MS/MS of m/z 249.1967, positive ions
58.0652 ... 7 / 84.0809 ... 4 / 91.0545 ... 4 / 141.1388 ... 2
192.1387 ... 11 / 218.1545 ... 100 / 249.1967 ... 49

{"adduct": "[M+H]+", "candidate_formulas": "C15H24N2O (+2.3 ppm), C12H25FN2O2 (-2.3 ppm), C13H29O2P (-4.4 ppm)", "formula": "C15H24N2O", "fragments": "218.1545 C14H20NO+; 192.1387 C12H18NO+; 58.0652 C3H8N+", "neutral_losses": "CH5N (methylamine) to 218.1545", "smiles": "C(OC1CCN(CCNC)CC1)c1ccccc1", "instrument": "Orbitrap ID-X", "collision_energy": "NCE 20"}
